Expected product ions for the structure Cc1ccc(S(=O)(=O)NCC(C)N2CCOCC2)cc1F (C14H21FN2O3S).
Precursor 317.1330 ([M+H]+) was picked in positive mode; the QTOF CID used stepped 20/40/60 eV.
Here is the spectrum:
mid (5-30%)	83.0293 88.0758 [C4H10NO+] 114.0918 [C6H12NO+] 173.0072 [C7H6FO2S+] 230.0652 [C10H13FNO2S+]
high (above 30% of base peak)	109.0452 [C7H6F+] 128.1074 [C7H14NO+] 317.1340 [C14H22FN2O3S+]
Ion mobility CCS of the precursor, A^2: 170.2
